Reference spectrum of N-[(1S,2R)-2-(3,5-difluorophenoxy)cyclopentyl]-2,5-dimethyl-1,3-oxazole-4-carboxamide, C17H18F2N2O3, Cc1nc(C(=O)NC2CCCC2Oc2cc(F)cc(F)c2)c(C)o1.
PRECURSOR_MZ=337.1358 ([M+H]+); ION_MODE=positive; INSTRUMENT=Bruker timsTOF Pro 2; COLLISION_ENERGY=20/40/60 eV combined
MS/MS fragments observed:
strong (30-100%): 124.0398 [C6H6NO2+] 207.1133 [C11H15N2O2+] | medium (5-30%): 82.0293 [C4H4NO+] 337.1363 [C17H19F2N2O3+] | weak (0-5%): 96.0448 [C5H6NO+] 141.0664
Collision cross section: 179.1
